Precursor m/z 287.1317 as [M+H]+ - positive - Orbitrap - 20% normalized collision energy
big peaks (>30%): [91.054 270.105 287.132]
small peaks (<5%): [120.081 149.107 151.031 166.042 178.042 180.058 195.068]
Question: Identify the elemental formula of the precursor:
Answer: C17H20ClN2+
Question: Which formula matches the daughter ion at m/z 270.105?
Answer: C17H17ClN+
Question: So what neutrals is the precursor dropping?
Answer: H3N (ammonia) to 270.105
Question: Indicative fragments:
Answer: 91.054 = benzyl/tropylium
Question: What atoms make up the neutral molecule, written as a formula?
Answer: C17H19ClN2
Question: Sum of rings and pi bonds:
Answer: 9
Question: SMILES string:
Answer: NC1CN(Cc2ccccc2)CC1c1ccc(Cl)cc1
